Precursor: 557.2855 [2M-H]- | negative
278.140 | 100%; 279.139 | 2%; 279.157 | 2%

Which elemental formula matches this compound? C15H21NO4
MS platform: Bruker timsTOF Pro 2
CE: 20 eV
CCS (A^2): 232.0
